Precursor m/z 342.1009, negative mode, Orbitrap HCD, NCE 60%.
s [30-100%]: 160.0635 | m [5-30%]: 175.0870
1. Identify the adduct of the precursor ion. [M-H]-
2. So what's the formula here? C18H18ClN3O2
3. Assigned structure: C1Cc2cc(NC(=O)NCc3ccc(Cl)cc3)ccc2N(C)C1=O
